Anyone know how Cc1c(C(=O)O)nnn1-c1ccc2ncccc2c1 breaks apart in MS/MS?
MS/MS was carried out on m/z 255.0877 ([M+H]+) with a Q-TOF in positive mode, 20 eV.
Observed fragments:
154.0656 ... 4, 168.0698 ... 3, 169.0767 ... 87, 181.0768 ... 49, 183.0921 ... 10, 209.0719 ... 100, 237.0779 ... 24 [C13H9N4O+], 255.0885 ... 9 [C13H11N4O2+]
CCS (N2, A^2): 157.8
